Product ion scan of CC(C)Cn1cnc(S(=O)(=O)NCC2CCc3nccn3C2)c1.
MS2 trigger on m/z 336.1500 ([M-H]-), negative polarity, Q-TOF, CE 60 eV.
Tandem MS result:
strong (>30%): 80.0386 121.0774 123.0924
medium (5-30%): 63.9634 77.9644 81.0464 94.0401 105.0475 123.0976 146.0009 146.0068 202.0638 202.0683
weak (<5%): 107.0594 117.0464
Collision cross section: 188.1
